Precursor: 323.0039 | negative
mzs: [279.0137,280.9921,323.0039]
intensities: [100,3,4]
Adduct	[M-H]-
Neutral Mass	324.0120
Formula	C16H11Cl2FO2
Precursor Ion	C16H10Cl2FO2-
Fragments	280.9921 C14H8Cl2FO-, 279.0137 C15H10Cl2F-
Neutral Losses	CO2 (carbon dioxide) to 279.0137
Class	Benzene and substituted derivatives / Biphenyls and derivatives
Smiles	O=C(O)C1(c2ccc(-c3ccc(Cl)c(Cl)c3)c(F)c2)CC1
Instrument	Orbitrap ID-X
Collision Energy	15% (normalized)
